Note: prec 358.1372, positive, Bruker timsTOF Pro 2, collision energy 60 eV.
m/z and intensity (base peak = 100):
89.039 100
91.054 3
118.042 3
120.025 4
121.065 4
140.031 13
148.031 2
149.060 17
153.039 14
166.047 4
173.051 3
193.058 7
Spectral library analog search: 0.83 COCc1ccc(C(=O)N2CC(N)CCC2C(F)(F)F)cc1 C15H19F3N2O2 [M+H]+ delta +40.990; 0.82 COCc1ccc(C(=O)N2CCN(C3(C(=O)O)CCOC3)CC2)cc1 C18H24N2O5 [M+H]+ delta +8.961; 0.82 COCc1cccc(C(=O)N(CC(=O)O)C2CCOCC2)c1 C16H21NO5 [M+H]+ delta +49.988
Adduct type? [M+H]+
Calc. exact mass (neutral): 357.1289
What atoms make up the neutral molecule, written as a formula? C19H17F2N3O2
Which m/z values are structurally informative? 91.054 = benzyl/tropylium
Q: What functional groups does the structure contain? amide, methoxy, benzene ring, pyrazole, aryl fluoride
2D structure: COCc1ccc(C(=O)NCc2ccn(-c3c(F)cccc3F)n2)cc1
